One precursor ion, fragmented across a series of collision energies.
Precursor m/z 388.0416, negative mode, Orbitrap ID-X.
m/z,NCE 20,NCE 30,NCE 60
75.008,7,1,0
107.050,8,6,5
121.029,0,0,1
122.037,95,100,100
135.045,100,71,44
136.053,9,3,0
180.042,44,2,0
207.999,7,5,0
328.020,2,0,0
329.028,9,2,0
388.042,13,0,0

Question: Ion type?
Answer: [M-H]-
Question: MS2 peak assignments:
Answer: 135.045 C8H7O2-
Question: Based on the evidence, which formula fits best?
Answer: C19H16ClNO4S
Question: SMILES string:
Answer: Cc1cc(OCc2nc(-c3ccccc3Cl)cs2)ccc1OCC(=O)O
